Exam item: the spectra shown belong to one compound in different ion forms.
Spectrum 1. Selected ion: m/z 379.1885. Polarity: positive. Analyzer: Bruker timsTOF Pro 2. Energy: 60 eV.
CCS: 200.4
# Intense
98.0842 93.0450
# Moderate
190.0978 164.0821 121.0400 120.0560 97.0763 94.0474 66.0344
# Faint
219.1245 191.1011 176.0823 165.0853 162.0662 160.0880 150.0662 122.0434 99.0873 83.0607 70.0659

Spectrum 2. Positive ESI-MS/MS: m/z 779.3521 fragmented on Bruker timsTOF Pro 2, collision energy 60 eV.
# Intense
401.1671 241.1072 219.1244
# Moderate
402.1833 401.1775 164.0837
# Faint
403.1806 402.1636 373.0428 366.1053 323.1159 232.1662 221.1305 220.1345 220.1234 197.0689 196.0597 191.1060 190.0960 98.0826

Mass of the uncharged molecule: 378.1812 from 379.1885 as [M+H]+; 378.1814 from 779.3521 as [2M+Na]+.
Predicted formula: C20H22N6O2
Which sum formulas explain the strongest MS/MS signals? from the [2M+Na]+ precursor, 241.1072 C11H14N4NaO+; 219.1244 C11H15N4O+; 164.0837 C8H10N3O+; 98.0826 C5H10N2+
Tentative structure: Cc1ccc(-c2noc(CN3CCN(C(=O)c4cnc(C)cn4)CC3)n2)cc1
